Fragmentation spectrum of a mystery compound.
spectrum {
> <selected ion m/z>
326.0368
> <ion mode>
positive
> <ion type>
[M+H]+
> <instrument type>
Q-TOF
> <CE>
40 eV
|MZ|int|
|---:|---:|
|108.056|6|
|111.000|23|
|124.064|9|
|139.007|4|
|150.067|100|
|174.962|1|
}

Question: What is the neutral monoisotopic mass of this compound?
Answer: 325.0288
Question: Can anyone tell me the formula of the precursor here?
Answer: C13H13ClN3O3S+
Question: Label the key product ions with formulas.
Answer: 150.067 C7H8N3O+, 111.000 C6H4Cl+, 108.056 C5H6N3+
Question: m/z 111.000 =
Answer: C6H4Cl+
Question: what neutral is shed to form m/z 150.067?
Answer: C6H5ClO2S
Question: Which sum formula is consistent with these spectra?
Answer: C13H12ClN3O3S
Question: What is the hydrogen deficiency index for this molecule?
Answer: 9
Question: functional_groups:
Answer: aniline nitrogen, sulfonamide, benzene ring, pyrimidine, aryl chloride
Question: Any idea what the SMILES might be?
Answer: Cc1cc(=O)n2c(n1)N(S(=O)(=O)c1ccc(Cl)cc1)CC2
